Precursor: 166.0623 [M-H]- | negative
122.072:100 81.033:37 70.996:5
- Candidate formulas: C7H9N3O2 (+0.6 ppm)
- What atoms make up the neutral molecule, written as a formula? C7H9N3O2
- Key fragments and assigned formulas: 122.072 C6H8N3-; 81.033 C3H3N3-
- Identify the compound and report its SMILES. O=C(O)C1CCc2nncn2C1
- Instrument: Orbitrap ID-X
- Collision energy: 30% (normalized)
